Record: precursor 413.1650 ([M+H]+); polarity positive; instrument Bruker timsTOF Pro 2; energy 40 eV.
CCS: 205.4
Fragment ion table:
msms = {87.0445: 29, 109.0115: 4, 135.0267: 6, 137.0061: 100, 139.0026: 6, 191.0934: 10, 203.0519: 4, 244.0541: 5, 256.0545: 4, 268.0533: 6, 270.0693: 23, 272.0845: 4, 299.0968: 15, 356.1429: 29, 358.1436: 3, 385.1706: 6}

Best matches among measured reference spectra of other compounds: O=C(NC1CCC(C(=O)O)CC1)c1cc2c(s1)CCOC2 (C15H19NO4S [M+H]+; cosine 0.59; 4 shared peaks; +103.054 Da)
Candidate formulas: C21H24N4O3S (+2.0 ppm), C16H24F4N4O2S (+5.1 ppm), C13H29ClF3N4O3P (-9.9 ppm); 155 CHNOPSFCl formulas within 10 ppm
Which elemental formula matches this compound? C21H24N4O3S
How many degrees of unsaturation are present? 12
What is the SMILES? O=C1CN(c2ccc(NC(=O)c3ccccc3SCC3CCCO3)cn2)CCN1
Name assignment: 2-{[(oxolan-2-yl)methyl]sulfanyl}-N-[6-(3-oxopiperazin-1-yl)pyridin-3-yl]benzamide
